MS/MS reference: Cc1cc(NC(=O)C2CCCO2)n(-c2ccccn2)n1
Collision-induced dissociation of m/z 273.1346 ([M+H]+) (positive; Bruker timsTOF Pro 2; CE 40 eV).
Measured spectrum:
175.0985:999 71.0495:363 94.0534:179 134.0731:94 158.0727:81 107.0612:81 78.0341:53 148.0873:46 132.0683:37 133.0769:37 131.0610:35 130.0659:28 201.0767:25 121.0766:23
Collision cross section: 161.0
